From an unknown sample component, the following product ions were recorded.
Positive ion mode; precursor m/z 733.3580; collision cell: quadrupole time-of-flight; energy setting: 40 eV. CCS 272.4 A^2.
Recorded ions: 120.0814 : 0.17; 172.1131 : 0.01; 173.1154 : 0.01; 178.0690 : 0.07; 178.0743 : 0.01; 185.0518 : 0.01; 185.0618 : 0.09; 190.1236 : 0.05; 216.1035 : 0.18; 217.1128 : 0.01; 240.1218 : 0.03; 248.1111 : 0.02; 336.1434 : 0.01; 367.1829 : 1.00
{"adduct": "[2M+H]+", "neutral_mass": "366.1755", "precursor_ion": "C38H49F4N4O6+", "fragments": "367.1829 C19H25F2N2O3+, 216.1035 C10H15FNO3+, 178.0690 C7H10F2NO2+", "formula": "C19H24F2N2O3", "rdbe": "8", "groups": "amide, lactam, alcohol, benzene ring, piperidine", "smiles": "CN1C(=O)CCC(C(=O)N2CCC(O)(C(F)F)CC2)C1c1ccccc1", "name": "5-[4-(difluoromethyl)-4-hydroxypiperidine-1-carbonyl]-1-methyl-6-phenylpiperidin-2-one"}
